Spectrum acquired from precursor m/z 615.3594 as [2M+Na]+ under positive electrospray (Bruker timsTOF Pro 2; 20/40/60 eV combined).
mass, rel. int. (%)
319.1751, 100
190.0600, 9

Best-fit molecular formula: C14H24N4O3
Best-matching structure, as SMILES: O(C)CCn1ccc(NC(=O)N2CCCC(C)(O)CC2)n1
